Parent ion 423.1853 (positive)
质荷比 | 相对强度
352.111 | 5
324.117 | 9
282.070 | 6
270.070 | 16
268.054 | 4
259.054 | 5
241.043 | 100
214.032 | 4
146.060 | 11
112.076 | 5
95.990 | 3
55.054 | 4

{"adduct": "[M+H]+", "neutral_mass": "422.1776", "formula": "C23H26N4O2S", "fragments": "324.117 C18H18N3OS+, 270.070 C14H12N3OS+, 241.043 C13H9N2OS+", "smiles": "c1(N2CCC(C(=O)NCC3CC3)CC2)nc2ccsc2c(=O)n1-c1ccc(C)cc1", "name": "N-(CYCLOPROPYLMETHYL)-1-[3-(4-METHYLPHENYL)-4-OXO-3H,4H-THIENO[3,2-D]PYRIMIDIN-2-YL]PIPERIDINE-4-CARBOXAMIDE", "instrument": "Orbitrap ID-X", "collision_energy": "NCE 60%"}
